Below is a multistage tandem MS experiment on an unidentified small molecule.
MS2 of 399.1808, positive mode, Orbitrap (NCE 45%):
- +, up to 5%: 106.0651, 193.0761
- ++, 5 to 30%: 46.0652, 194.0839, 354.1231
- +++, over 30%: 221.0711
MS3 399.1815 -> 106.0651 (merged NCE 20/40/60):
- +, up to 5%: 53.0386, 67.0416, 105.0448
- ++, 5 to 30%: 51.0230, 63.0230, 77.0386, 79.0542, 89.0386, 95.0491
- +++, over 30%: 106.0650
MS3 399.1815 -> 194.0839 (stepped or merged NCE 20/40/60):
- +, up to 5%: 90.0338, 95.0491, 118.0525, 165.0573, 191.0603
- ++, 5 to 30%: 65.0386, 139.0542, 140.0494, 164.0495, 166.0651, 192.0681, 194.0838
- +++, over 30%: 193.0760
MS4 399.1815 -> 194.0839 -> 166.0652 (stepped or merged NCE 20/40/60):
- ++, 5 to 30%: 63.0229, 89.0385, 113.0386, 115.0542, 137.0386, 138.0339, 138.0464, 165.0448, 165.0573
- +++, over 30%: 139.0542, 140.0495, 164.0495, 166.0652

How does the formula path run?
C24H23N4O2+ -(C17H15N3O2)-> C7H8N+
C24H23N4O2+ -(C11H13N2O2)-> C13H10N2+ -(CH2N)-> C12H8N+
What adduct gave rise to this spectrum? [M+H]+. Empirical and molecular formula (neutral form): C24H22N4O2. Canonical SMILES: c1cccc2ncn(-c3ccc(C(=O)Nc4ccc(CC(=O)N(C)C)cc4)cc3)c12.
